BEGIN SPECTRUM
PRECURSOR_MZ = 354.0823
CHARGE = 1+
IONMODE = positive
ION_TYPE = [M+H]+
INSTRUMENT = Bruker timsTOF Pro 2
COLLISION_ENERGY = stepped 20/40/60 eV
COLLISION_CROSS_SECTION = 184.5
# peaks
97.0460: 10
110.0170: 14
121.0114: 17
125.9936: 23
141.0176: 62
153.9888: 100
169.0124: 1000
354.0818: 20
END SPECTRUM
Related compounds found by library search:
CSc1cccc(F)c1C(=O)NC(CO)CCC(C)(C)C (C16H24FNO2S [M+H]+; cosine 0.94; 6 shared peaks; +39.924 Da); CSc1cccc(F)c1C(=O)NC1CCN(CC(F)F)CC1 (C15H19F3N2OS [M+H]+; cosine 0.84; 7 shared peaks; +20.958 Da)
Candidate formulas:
C17H12FN5OS (+1.0 ppm), C8H16Cl2F3N7O (+1.3 ppm), C16H19NO4S2 (-1.5 ppm); 107 CHNOPSFCl formulas within 10 ppm
Composition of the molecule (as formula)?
C17H12FN5OS
Precursor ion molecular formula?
C17H13FN5OS+
SMILES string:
CSc1cccc(F)c1C(=O)Nc1cnn(-c2ncccc2C#N)c1
Q: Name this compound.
N-[1-(3-cyanopyridin-2-yl)-1H-pyrazol-4-yl]-2-fluoro-6-(methylsulfanyl)benzamide
